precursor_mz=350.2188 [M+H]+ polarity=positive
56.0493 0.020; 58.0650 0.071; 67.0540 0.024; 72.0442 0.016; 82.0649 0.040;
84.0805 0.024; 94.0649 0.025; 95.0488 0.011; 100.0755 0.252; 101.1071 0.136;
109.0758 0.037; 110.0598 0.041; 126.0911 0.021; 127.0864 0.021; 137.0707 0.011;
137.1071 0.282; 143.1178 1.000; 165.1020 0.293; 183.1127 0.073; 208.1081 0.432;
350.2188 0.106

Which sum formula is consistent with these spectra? C17H27N5O3
Ring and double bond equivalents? 7
Best-matching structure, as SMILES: CCc1n[nH]c(=O)c(CNC(=O)N2CCCN(C(C)=O)CC2)c1CC
MS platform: Orbitrap ID-X
CE: stepped or merged NCE 20/30/60
